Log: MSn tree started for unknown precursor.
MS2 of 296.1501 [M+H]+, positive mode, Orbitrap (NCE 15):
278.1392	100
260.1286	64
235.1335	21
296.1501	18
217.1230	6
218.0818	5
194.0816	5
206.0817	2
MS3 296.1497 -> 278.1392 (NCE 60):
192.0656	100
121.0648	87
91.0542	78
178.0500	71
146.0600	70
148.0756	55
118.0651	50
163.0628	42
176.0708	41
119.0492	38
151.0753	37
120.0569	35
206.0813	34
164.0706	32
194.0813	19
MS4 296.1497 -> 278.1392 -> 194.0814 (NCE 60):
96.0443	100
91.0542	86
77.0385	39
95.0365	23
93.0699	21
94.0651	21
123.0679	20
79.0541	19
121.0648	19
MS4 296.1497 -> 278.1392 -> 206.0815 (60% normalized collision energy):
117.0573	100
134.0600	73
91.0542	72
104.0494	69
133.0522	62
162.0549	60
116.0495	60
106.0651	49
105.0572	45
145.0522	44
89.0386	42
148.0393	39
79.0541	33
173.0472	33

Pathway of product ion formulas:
C15H22NO5+ -(H2O)-> C15H20NO4+ -(C5H8O)-> C10H12NO3+
C15H22NO5+ -(H2O)-> C15H20NO4+ -(C4H8O)-> C11H12NO3+
Question: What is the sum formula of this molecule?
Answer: C15H21NO5
Question: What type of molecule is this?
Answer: Isoindoles
Question: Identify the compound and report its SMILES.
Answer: COc1c(C)c(OCC(O)C(C)(C)O)cc2c1CNC2=O
Question: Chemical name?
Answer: Arcopiniol C
